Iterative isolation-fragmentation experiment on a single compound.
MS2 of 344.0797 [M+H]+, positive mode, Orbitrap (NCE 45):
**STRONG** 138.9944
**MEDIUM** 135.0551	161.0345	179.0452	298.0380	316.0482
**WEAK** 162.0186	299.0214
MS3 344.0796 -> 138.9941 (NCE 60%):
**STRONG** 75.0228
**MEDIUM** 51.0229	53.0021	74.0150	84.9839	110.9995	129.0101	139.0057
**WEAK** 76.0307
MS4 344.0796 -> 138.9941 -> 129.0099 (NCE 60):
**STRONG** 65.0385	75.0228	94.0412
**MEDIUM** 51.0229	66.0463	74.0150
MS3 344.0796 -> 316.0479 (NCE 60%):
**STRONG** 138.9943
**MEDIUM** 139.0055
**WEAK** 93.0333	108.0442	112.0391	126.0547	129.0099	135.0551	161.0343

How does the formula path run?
C17H15ClN3O3+ -(C10H11N3O2)-> C7H4ClO+
C17H15ClN3O3+ -(C2H4)-> C15H11ClN3O3+
FORMULA: C17H14ClN3O3
SMILES: C(C)OC(=O)c1cnn2ccc(NC(=O)c3ccccc3Cl)cc12
